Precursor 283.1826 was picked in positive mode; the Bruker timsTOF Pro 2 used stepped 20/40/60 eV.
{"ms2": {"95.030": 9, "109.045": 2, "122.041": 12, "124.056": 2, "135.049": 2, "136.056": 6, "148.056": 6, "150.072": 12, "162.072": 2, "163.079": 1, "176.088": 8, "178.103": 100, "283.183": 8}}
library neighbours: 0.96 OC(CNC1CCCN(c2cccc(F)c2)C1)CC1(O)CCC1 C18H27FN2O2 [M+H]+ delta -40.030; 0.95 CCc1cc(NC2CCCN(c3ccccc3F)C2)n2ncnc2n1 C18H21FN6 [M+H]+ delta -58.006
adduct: [M+H]+
candidate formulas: C14H28ClFO2 (-3.1 ppm), C15H23FN2O2 (+3.4 ppm), C15H26N2OS (-4.5 ppm); 14 CHNOPSFCl formulas within 10 ppm
formula: C15H23FN2O2
fragments: 178.103 C11H13FN+, 150.072 C9H9FN+, 122.041 C7H5FN+
rdbe: 5
groups: alcohol; secondary amine; aniline nitrogen; benzene ring; piperidine; aryl fluoride
smiles: CC(O)C(O)CNC1CCCN(c2cccc(F)c2)C1
name: 1-{[1-(3-fluorophenyl)piperidin-3-yl]amino}butane-2,3-diol
